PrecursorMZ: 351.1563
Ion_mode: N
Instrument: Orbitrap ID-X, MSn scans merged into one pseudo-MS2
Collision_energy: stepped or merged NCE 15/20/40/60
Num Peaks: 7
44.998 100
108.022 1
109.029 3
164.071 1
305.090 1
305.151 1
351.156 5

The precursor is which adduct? [M+HCOO]-
Mass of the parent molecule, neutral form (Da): 306.1580
Neutral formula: C16H22N2O4
2D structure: O=C(NCC1COc2ccccc2O1)NC1CCC(O)CC1
